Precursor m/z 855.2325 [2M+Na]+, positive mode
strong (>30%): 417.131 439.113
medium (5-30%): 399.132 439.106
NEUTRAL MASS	416.1209
FORMULA	C19H15F3N6O2
INSTRUMENT	Bruker timsTOF Pro 2
COLLISION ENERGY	60 eV
CCS	258.6
